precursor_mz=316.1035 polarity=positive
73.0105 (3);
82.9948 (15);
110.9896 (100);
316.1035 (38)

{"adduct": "[M+H]+", "formula": "C14H21NO3S2", "smiles": "CC(C)CS(=O)(=O)C1CCCN(C(=O)c2ccsc2)C1", "instrument": "Orbitrap ID-X, MSn scans merged into one pseudo-MS2", "collision_energy": "stepped or merged NCE 20/30/40/60"}
